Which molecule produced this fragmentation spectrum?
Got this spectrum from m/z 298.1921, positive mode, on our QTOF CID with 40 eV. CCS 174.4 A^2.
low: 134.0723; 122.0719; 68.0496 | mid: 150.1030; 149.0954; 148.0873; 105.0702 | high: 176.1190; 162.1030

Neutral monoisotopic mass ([M+H]+): 298.1921 - 1.0073 = 297.1848 Da
Accurate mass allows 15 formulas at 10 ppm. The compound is C18H23N3O (+2.4 ppm, 9 rings plus double bonds).
Fragment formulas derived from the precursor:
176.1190 C10H14N3+, loss of C8H10O
162.1030 C9H12N3+, loss of C9H12O
150.1030 C8H12N3+, loss of C10H12O
148.0873 C8H10N3+, loss of C10H14O
105.0702 C8H9+, loss of C10H15N3O
Candidate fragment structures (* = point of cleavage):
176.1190 *CCn1nc(C2CC2)nc1C1CC1
162.1030 *Cn1nc(C2CC2)nc1C1CC1
150.1030 *n1nc(C2CC2)nc1C1CC1
148.0873 *n1nc(C2CC2)nc1C1CC1
Output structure Cc1cccc(C)c1OCCn1nc(C2CC2)nc1C1CC1, formula C18H23N3O.
